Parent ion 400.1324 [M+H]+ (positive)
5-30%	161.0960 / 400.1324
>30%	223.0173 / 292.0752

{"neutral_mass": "399.1253", "formula": "C20H21N3O4S", "fragments": "292.0752 C13H14N3O3S+; 223.0173 C9H7N2O3S+; 161.0960 C11H13O+", "smiles": "COc1ccc(C2CCCN2C(=O)c2cc3c(=O)n(C)c(=O)n(C)c3s2)cc1", "instrument": "Orbitrap ID-X", "collision_energy": "NCE 15"}
